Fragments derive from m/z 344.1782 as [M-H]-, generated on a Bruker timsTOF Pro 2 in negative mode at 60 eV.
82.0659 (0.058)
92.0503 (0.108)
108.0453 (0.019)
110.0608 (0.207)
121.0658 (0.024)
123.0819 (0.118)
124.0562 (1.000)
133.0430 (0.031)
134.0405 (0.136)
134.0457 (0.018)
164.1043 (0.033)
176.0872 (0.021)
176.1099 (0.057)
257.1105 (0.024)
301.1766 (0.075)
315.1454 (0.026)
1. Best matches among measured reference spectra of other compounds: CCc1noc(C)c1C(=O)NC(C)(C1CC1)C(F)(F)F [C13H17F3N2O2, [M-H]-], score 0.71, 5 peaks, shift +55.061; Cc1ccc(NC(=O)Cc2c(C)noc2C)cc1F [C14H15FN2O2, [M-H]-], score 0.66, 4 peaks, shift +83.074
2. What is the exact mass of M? 345.1853
3. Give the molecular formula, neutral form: C19H24FN3O2
4. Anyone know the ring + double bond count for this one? 9
5. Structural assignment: Cc1cc(F)ccc1N1CCCC(N2C(=O)NC3(CCCC3)C2=O)C1
6. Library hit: 3-[1-(4-fluoro-2-methylphenyl)piperidin-3-yl]-1,3-diazaspiro[4.4]nonane-2,4-dione
